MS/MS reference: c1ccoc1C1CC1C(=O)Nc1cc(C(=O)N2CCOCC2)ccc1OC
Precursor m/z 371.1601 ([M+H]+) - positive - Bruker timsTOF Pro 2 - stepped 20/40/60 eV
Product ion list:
<peaks>
	m/z 70.0289 intensiteit 3 = C3H4NO+
	m/z 77.0388 intensiteit 24 = C6H5+
	m/z 79.0545 intensiteit 26 = C6H7+
	m/z 95.0130 intensiteit 3 = C5H3O2+
	m/z 107.0495 intensiteit 23 = C7H7O+
	m/z 114.0551 intensiteit 6 = C5H8NO2+
	m/z 122.0606 intensiteit 5 = C7H8NO+
	m/z 134.0367 intensiteit 3 = C8H6O2+
	m/z 135.0445 intensiteit 23 = C8H7O2+
	m/z 145.0547 intensiteit 3 = C9H7NO+
	m/z 150.0554 intensiteit 15 = C8H8NO2+
	m/z 160.0763 intensiteit 5 = C10H10NO+
	m/z 196.0758 intensiteit 4 = C13H10NO+
	m/z 237.1238 intensiteit 18 = C12H17N2O3+
	m/z 284.0924 intensiteit 100 = C16H14NO4+
	m/z 371.1609 intensiteit 51 = C20H23N2O5+
</peaks>
